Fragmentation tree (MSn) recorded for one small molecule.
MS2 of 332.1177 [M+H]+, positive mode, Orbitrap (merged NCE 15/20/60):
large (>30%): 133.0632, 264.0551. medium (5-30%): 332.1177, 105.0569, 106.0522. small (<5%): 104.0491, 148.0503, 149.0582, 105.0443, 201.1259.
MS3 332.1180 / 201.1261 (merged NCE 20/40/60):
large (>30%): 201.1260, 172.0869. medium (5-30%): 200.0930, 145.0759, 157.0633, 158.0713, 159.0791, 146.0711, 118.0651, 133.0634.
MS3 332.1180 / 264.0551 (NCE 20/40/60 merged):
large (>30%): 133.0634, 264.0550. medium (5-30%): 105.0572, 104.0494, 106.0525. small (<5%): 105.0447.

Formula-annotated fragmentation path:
C15H18N5O2S+, minus C5H8 gives C10H10N5O2S+
1. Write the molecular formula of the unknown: C15H17N5O2S
2. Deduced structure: O=S(=O)(Nc1cccc2cn[nH]c12)c1ccnn1CC1CCC1
